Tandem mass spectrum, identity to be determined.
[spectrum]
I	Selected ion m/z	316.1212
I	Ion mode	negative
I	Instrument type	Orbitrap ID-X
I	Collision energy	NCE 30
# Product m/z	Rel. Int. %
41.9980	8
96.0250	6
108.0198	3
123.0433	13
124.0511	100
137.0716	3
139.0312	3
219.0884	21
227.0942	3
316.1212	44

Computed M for [M-H]-: 316.1212 + 1.0073 = 317.1285
Of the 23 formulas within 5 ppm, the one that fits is C15H16FN5O2 (-1.0 ppm, RDBE 10).
With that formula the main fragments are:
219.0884 C10H11N4O2-, loss of C5H4FN
124.0511 C5H6N3O-, loss of C10H9FN2O
123.0433 C5H5N3O-, loss of C10H10FN2O
96.0250 C5H3FN-, loss of C10H12N4O2
41.9980 CNO-, loss of C14H15FN4O; cyanate
Putative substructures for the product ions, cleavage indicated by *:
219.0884 *C(=O)N1CCC(n2cc(NC(C)=O)cn2)C1
124.0511 *n1cc(NC(C)=O)cn1
123.0433 *n1cc(NC(C)=O)cn1
96.0250 *c1ccncc1F
The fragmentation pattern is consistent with CC(=O)Nc1cnn(C2CCN(C(=O)c3ccncc3F)C2)c1, formula C15H16FN5O2.
